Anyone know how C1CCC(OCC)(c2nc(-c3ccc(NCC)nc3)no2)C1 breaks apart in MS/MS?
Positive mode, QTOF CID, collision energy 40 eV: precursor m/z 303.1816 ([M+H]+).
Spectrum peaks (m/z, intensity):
303.182 (8%) C16H23N4O2+
257.140 (4%) C14H17N4O+
230.116 (8%)
191.093 (32%) C9H11N4O+
164.082 (8%)
163.062 (23%) C7H7N4O+
148.087 (100%)
136.051 (8%)
135.067 (6%) C6H7N4+
120.056 (86%) C6H6N3+
103.029 (7%) C6H3N2+
85.065 (17%) C5H9O+
67.055 (4%) C5H7+
